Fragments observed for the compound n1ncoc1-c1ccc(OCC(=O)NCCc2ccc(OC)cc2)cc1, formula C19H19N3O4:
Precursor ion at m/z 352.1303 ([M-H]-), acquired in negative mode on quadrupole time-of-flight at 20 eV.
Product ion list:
major [>30%]: m/z 294.125 [C17H16N3O2-] 161.034 [C8H5N2O2-]
moderate [5-30%]: m/z 251.117 218.055 218.048 118.030 [C7H4NO-] 106.043
minor [<5%]: m/z 157.040 [C9H5N2O-]
CCS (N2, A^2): 185.1
